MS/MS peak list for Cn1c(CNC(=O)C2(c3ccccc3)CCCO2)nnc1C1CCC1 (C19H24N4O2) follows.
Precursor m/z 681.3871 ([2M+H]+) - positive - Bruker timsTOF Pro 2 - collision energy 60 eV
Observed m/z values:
intense, >30%:
147.0808 [C10H11O+]	167.1298 [C8H15N4+]	341.1981 [C19H25N4O2+]
moderate, 5-30%:
150.1028 [C8H12N3+]	313.1647 [C17H21N4O2+]
faint, <5%:
105.0345 [C7H5O+]
Ion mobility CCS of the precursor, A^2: 251.5
